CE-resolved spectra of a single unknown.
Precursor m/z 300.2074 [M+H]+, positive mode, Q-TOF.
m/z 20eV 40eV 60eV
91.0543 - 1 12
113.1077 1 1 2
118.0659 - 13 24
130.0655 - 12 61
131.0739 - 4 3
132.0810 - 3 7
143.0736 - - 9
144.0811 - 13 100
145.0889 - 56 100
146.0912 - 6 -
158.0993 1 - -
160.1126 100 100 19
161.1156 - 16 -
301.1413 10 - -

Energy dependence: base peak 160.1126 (C11H14N+) at low CE -> 145.0889 (C10H11N+) at high CE.
Q: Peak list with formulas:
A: 160.1126 C11H14N+, 145.0889 C10H11N+, 144.0811 C10H10N+, 130.0655 C9H8N+, 118.0659 C8H8N+, 91.0543 C7H7+
Q: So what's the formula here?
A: C18H25N3O
Q: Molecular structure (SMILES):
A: CC(C)CCc1noc(CNc2cccc3c2CCCC3)n1
